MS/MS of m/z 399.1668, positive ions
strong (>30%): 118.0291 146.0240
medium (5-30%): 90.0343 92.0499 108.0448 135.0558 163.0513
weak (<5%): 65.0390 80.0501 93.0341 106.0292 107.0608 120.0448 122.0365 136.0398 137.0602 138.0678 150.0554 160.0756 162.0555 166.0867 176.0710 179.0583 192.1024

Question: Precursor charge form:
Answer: [M+H]+
Question: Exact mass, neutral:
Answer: 398.1590
Question: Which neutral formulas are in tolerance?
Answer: C14H27ClF4N2O4 (-0.1 ppm), C13H22N10O3S (-0.5 ppm), C20H22N4O5 (+1.3 ppm), C19H27ClN2O5 (-3.3 ppm), C17H23F5N2O3 (-8.4 ppm); 123 CHNOPSFCl formulas within 10 ppm
Question: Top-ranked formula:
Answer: C20H22N4O5
Question: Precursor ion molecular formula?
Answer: C20H23N4O5+
Question: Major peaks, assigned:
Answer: 146.0240 C8H4NO2+; 118.0291 C7H4NO+; 90.0343 C6H4N+
Question: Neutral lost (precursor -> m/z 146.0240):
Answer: C12H19N3O3
Question: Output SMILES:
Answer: COc1cc(OC)cc(N2CCC(NC(=O)c3cccc(NC(N)=O)c3)C2=O)c1
Question: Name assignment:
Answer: 3-(carbamoylamino)-N-[1-(3,5-dimethoxyphenyl)-2-oxopyrrolidin-3-yl]benzamide
Question: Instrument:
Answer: Bruker timsTOF Pro 2
Question: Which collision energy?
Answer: 60 eV
Question: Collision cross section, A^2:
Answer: 205.0
